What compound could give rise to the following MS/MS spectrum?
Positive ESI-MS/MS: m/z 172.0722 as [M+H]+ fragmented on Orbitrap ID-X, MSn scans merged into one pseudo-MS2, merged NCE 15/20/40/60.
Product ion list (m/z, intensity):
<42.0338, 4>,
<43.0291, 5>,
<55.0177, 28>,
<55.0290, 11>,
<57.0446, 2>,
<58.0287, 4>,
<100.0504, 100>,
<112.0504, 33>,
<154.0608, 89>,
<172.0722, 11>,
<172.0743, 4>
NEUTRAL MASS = 171.0644
PRECURSOR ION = C6H10N3O3+
NEUTRAL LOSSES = H2O (water) to 154.0608, C2H4O2 (acetic acid) to 112.0504
FORMULA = C6H9N3O3
RDBE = 4
SMILES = Cn1cnn(CCC(=O)O)c1=O
